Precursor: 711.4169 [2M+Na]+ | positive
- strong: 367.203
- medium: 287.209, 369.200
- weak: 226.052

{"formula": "C17H32N2O3S", "fragments": "287.209 C16H28N2NaO+", "rdbe": "3", "groups": "sulfone, urea", "smiles": "CCC1CCCCC1CNC(=O)NC1CCC(S(C)(=O)=O)CC1", "instrument": "Bruker timsTOF Pro 2", "collision_energy": "60 eV", "ccs": "265.1"}
